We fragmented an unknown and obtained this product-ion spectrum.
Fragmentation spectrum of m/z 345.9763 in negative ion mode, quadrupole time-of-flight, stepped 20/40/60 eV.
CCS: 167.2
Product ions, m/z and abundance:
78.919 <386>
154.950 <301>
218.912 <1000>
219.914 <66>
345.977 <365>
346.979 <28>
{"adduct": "[M-H]-", "formula": "C12H14BrNO4S", "groups": "carboxylic acid; sulfonamide; benzene ring; piperidine; aryl bromide", "smiles": "O=C(O)C1CCCCN1S(=O)(=O)c1ccc(Br)cc1"}
